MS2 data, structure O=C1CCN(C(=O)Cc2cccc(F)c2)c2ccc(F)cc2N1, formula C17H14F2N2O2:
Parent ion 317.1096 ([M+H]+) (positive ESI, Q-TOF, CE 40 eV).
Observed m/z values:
**TALL** 109.045 [C7H6F+] 139.067 [C7H8FN2+] 163.067 [C9H8FN2+]
**MEDIUM** 83.029 112.056 [C6H7FN+] 127.067 245.089 [C14H11F2N2+]
**SHORT** 149.052 181.078
CCS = 170.8
